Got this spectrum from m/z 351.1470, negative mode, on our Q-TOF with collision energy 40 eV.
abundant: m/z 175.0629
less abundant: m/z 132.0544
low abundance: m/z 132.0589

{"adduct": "[M-H]-", "formula": "C19H20N4O3", "fragments": "175.0629 C8H7N4O-", "rdbe": "12", "smiles": "CCC(CNC(=O)c1ccc2c(c1)nnn2C)(C(=O)O)c1ccccc1"}
